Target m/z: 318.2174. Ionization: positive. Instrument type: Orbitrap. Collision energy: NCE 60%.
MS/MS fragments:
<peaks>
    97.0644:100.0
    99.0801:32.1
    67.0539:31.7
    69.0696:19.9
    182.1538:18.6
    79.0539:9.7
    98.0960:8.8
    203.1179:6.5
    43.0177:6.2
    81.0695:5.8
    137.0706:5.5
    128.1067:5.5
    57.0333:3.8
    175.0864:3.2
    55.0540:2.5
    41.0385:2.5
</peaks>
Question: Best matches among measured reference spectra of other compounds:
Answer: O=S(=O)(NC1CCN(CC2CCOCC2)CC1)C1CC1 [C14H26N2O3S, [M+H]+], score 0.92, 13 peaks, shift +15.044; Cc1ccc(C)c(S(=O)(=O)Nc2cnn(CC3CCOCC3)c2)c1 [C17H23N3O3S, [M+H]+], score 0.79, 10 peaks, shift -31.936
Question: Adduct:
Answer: [M+H]+
Question: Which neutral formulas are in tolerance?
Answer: C8H25F2N9O2 (+0.6 ppm), C18H27N3O2 (-0.6 ppm), C13H28ClN7 (+2.1 ppm), C13H27F4N3O (+3.5 ppm), C11H24FN9O (+4.2 ppm); 7 CHNOPSFCl formulas within 5 ppm
Question: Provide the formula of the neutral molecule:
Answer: C18H27N3O2
Question: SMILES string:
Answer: n1c(C2CC2)ccc(=O)n1C1CCN(CC2CCOCC2)CC1
